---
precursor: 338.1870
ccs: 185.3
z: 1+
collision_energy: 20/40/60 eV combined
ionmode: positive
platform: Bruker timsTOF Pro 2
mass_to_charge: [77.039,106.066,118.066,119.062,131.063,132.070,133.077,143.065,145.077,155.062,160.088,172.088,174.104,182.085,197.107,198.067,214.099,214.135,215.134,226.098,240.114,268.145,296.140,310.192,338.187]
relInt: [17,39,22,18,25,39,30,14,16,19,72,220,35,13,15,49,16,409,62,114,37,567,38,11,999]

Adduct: [M+H]+
Neutral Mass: 337.1790
Formula: C20H23N3O2
Rdbe: 11
Groups: amide; benzene ring; pyrazole
Smiles: O=C(Nc1cc(CC2CC2)nn1-c1ccccc1)C1CC12CCOC2
Name: N-[3-(cyclopropylmethyl)-1-phenyl-1H-pyrazol-5-yl]-5-oxaspiro[2.4]heptane-1-carboxamide
